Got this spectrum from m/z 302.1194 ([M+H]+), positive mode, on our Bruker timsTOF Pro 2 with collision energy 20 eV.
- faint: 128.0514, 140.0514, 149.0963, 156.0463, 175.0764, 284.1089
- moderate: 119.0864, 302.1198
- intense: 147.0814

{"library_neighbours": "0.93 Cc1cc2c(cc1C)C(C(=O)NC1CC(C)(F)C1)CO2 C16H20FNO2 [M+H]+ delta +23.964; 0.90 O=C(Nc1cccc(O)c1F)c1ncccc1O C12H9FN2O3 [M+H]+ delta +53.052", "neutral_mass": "301.1114", "candidate_formulas": "C17H16FNO3 (+2.3 ppm), C11H17FN5O2P (+5.8 ppm), C9H21ClFN5OS (-6.0 ppm), C12H16F5NO2 (+6.7 ppm), C10H19N7S2 (-7.3 ppm); 39 CHNOPSFCl formulas within 10 ppm", "formula": "C17H16FNO3", "precursor_ion": "C17H17FNO3+", "smiles": "Cc1cc2c(cc1C)C(C(=O)Nc1ccc(O)cc1F)CO2"}
